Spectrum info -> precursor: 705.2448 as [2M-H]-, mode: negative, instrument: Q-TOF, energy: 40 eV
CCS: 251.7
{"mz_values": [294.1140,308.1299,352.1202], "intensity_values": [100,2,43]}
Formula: C20H19NO5
Fragments: 352.1202 C20H18NO5-; 294.1140 C18H16NO3-
Smiles: O=C(O)COc1ccc(C(=O)N2CCC3(C2)OCc2ccccc23)cc1
